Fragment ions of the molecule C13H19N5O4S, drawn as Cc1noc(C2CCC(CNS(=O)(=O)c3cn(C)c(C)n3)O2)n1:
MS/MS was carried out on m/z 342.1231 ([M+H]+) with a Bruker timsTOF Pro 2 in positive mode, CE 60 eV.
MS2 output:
74.006; 7 / 80.050; 16 / 82.065; 9 / 83.050; 7 / 86.006; 5 / 92.049; 2 / 93.034; 4 / 95.061; 100 / 97.077; 24 / 101.017; 12 / 111.056; 9 / 115.033; 13 / 127.034; 2 / 144.036; 3 / 159.023; 57 / 177.032; 3
CCS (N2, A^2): 169.7
